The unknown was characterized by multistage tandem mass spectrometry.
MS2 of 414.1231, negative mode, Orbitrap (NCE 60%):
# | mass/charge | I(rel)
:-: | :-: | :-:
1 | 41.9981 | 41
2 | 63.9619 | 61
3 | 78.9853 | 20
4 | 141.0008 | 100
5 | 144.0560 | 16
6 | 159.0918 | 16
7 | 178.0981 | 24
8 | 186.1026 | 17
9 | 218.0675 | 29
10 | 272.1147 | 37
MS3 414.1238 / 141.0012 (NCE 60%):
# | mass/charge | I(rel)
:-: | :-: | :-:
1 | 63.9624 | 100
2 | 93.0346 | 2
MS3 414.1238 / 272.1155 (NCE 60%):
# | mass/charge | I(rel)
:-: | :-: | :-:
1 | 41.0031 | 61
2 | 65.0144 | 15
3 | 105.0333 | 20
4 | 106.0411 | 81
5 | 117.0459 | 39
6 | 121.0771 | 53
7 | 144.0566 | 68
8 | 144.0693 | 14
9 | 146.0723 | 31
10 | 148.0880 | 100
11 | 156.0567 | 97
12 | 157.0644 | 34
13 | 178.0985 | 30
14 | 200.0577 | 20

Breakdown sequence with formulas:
C19H20N5O4S-, minus C13H15N5O2 gives C6H5O2S-
C19H20N5O4S-, minus C6H6O2S gives C13H14N5O2-
Question: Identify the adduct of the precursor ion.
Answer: [M-H]-
Question: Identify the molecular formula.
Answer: C19H21N5O4S
Question: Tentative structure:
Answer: C(=O)(NC(CC)CS(=O)(=O)c1ccccc1)c1cnn(-c2ccc(=O)[nH]n2)c1C
